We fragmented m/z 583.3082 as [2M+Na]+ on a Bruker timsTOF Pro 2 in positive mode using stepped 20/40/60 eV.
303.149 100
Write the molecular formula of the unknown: C15H21FN2O2
